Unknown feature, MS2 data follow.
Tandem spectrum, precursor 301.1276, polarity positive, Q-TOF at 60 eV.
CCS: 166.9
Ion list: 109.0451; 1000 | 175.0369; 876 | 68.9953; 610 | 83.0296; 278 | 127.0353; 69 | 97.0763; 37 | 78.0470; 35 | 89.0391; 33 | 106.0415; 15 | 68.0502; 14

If [M+H]+ is correct, the neutral compound is 301.1276 - 1.0073 = 300.1203 Da.
Tolerance 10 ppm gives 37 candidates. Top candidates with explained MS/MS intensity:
C13H15F3N4O +1.8 ppm, 100%
C15H21FO3S +2.6 ppm, 66%
C16H14F2N4 +5.6 ppm, 79%
C9H22FN4O2PS +6.0 ppm, 65%
Checked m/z 68.9953 again - fits CF3+ under C13H15F3N4O, nothing fits under C16H14F2N4.
With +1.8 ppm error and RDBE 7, C13H15F3N4O fits the fragments better than the alternatives.
Interpretation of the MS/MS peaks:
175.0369 C8H6F3O+, loss of C5H10N4
127.0353 C7H5F2+, loss of C6H11FN4O
89.0391 C7H5+, loss of C6H11F3N4O
68.9953 CF3+, loss of C12H16N4O
What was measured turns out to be CN(Cc1ccc(OC(F)(F)F)cc1)Cc1cn(C)nn1, i.e. C13H15F3N4O.
